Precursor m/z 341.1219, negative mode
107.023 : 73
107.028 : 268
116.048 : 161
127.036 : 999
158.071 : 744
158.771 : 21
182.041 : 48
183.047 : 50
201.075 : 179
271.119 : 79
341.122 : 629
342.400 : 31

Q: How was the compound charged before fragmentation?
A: [M-H]-
Q: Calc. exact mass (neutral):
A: 342.1292
Q: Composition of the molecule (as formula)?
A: C18H16F2N4O
Q: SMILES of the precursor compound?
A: O=C(Cn1cnc(-c2ccccc2)n1)NCCc1cc(F)cc(F)c1
Q: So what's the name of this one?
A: N-[2-(3,5-difluorophenyl)ethyl]-2-(3-phenyl-1H-1,2,4-triazol-1-yl)acetamide
Q: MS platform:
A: Bruker timsTOF Pro 2
Q: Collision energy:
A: stepped 20/40/60 eV
Q: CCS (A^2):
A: 206.3
